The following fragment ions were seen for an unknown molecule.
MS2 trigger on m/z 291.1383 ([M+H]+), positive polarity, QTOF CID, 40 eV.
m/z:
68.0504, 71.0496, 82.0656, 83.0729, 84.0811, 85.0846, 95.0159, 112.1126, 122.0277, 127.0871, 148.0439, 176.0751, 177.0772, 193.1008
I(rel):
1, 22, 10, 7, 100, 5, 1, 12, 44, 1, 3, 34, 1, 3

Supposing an [M+H]+ ion, M works out to 291.1383 - 1.0073 = 290.1310 Da.
Taking C12H22N2O4S from the 27 candidates at 10 ppm (+3.4 ppm error, RDBE 3).
So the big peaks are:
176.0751 C7H14NO2S+, loss of C5H9NO2
122.0277 C3H8NO2S+, loss of C9H15NO2
112.1126 C7H14N+, loss of C5H9NO4S
84.0811 C5H10N+, loss of C7H13NO4S; tetrahydropyridinium (piperidine type)
71.0496 C4H7O+, loss of C8H16N2O3S
Product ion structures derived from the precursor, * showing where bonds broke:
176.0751 *C1CCN(S(=O)(=O)CC)CC1
84.0811 *C1CCN(*)CC1
71.0496 *C1CCCO1
Spectrum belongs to N-[1-(ethanesulfonyl)piperidin-4-yl]oxolane-2-carboxamide (C12H22N2O4S); structure given as CCS(=O)(=O)N1CCC(NC(=O)C2CCCO2)CC1.
